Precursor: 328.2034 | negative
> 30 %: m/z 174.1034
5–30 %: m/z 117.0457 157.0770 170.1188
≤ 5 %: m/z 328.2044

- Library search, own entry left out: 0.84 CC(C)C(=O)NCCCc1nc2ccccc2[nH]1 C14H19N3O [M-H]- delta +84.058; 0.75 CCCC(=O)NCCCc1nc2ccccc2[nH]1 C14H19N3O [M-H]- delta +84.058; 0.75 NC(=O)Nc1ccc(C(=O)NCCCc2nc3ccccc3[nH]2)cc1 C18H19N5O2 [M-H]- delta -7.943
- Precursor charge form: [M-H]-
- Possible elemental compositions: C12H27N9S (-1.0 ppm), C19H27N3O2 (+1.1 ppm), C9H25F2N9O2 (+2.3 ppm), C13H29F2N3O4 (-5.9 ppm); 20 CHNOPSFCl formulas within 10 ppm
- Elemental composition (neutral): C19H27N3O2
- Looking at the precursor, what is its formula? C19H26N3O2-
- Major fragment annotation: 174.1034 C10H12N3-, 170.1188 C9H16NO2-, 157.0770 C10H9N2-, 117.0457 C7H5N2-
- Total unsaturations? 8
- Translate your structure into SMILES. CCC(NC(=O)CCCC1CCOCC1)c1nc2ccccc2[nH]1
- MS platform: Bruker timsTOF Pro 2
- Collision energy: 40 eV
- CCS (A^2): 183.5
